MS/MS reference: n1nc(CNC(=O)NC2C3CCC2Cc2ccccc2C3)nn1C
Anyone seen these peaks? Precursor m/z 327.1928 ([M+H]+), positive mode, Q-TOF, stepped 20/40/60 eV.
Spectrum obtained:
69.0457 10 C3H5N2+
85.0521 10 C2H5N4+
91.0546 3 C7H7+
114.0783 100 C3H8N5+
128.0620 6 C10H8+
129.0698 10 C10H9+
169.1010 2 C13H13+
